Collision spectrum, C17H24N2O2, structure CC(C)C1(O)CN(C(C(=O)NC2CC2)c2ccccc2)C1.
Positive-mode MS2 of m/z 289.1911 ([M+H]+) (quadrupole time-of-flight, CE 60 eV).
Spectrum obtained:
|| M/Z || Abundance (%) ||
|| 65.0385 || 2 ||
|| 77.0386 || 5 ||
|| 79.0541 || 2 ||
|| 90.0467 || 6 ||
|| 91.0546 || 100 ||
|| 103.0544 || 10 ||
|| 106.0653 || 2 ||
|| 117.0581 || 3 ||
|| 118.0653 || 9 ||
|| 127.0545 || 7 ||
|| 128.0624 || 16 ||
|| 132.0811 || 4 ||
|| 146.0974 || 2 ||
